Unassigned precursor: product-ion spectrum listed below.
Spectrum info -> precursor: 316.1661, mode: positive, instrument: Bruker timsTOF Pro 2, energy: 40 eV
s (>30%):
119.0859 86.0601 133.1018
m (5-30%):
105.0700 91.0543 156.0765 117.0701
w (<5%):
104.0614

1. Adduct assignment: [M+H]+
2. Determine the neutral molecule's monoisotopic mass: 315.1583
3. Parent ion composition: C17H22N3O3+
4. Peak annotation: 156.0765 C6H10N3O2+, 133.1018 C10H13+, 119.0859 C9H11+, 117.0701 C9H9+, 105.0700 C8H9+, 91.0543 C7H7+, 86.0601 C4H8NO+
5. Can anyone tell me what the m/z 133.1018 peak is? C10H13+
6. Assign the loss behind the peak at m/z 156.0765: C11H12O
7. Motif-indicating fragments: 91.0543 = benzyl/tropylium
8. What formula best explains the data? C17H21N3O3
9. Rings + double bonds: 9
10. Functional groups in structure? amide; benzene ring; morpholine
11. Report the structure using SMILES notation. CCc1ccc(CCC(=O)N2CCOCC2c2ncon2)cc1
